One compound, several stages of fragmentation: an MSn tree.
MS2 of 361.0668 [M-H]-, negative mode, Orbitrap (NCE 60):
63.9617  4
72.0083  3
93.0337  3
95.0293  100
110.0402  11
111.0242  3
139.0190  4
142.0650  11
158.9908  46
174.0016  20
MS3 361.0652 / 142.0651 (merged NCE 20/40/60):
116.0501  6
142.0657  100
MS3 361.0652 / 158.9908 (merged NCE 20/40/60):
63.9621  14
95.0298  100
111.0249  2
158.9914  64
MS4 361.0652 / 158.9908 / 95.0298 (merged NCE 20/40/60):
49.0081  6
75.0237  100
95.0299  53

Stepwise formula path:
C17H14FN2O4S-, minus C7H6FNO4S gives C10H8N-
{"formula": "C17H15FN2O4S", "smiles": "O=C(O)C(Cc1c[nH]c2ccccc12)NS(=O)(=O)c1ccc(F)cc1"}
